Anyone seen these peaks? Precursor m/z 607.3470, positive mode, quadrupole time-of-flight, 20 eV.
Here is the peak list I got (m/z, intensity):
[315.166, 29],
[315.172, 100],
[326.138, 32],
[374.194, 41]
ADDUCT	[2M+Na]+
NEUTRAL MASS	292.1787
FORMULA	C16H24N2O3
